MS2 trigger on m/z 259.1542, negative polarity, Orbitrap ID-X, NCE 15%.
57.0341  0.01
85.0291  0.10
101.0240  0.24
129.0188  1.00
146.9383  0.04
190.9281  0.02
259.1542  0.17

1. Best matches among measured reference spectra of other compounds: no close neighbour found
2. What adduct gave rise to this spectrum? [M-H]-
3. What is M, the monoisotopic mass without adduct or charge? 260.1624
4. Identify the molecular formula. C13H24O5
5. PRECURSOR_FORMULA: C13H23O5-
6. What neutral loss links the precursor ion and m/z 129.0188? C8H18O
7. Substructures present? carboxylic acid, ester, alcohol, long alkyl chain
8. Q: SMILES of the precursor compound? OC(CCC(=O)O)C(=O)OCCCCCCCC
